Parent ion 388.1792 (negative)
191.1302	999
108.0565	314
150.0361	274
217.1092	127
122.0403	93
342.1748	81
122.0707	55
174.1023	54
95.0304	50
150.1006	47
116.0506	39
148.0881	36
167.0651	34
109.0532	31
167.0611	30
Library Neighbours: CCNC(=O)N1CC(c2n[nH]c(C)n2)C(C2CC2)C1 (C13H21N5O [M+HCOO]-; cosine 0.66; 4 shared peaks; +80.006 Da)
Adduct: [M+HCOO]-
Neutral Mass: 343.1808
Candidate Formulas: C18H22FN5O (+0.5 ppm), C13H25N7O2S (+5.7 ppm), C15H32ClFNO2P (-9.7 ppm); 36 CHNOPSFCl formulas within 10 ppm
Formula: C18H22FN5O
Instrument: Bruker timsTOF Pro 2
Collision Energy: 40 eV
Ccs: 198.5
